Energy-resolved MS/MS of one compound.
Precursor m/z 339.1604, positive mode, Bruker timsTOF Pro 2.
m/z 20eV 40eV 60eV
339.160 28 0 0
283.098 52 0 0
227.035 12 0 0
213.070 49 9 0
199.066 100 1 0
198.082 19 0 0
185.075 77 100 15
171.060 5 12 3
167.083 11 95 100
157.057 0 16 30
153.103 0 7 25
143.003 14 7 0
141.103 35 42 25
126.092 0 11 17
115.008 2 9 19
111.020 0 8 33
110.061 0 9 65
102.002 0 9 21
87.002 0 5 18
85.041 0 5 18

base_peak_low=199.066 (C7H11N4OS+); base_peak_high=167.083 (C8H11N2O2+)
{"adduct": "[M+H]+", "fragments": "283.098 C10H15N6O2S+, 213.070 C9H13N2O2S+, 199.066 C7H11N4OS+, 198.082 C7H12N5S+, 185.075 C8H13N2OS+, 171.060 C7H11N2OS+, 167.083 C8H11N2O2+, 153.103 C8H13N2O+", "formula": "C14H22N6O2S", "smiles": "CC(C)Cn1nnnc1SCC(=O)Nc1cc(C(C)(C)C)no1"}
